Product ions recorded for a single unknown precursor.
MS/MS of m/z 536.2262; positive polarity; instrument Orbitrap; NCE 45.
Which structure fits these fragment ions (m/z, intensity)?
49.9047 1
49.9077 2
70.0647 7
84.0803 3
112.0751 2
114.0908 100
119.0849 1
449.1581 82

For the [M+H]+ case the neutral comes to 536.2262 - 1.0073 = 535.2189 Da.
Elemental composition C29H28F3N5O2 (-1.1 ppm, RDBE 17), picked from 164 formulas within 5 ppm.
The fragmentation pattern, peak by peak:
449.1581 C25H20F3N4O+, loss of morpholine (C4H9NO)
114.0908 C6H12NO+, loss of C23H17F3N4O
84.0803 C5H10N+, loss of C24H19F3N4O2
70.0647 C4H8N+, loss of C25H21F3N4O2
Pretty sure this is AMG-47a, C29H28F3N5O2, SMILES Cc1ccc(C(=O)Nc2cccc(C(F)(F)F)c2)cc1-c1ccc2nc(NCCN3CCOCC3)ncc2c1.
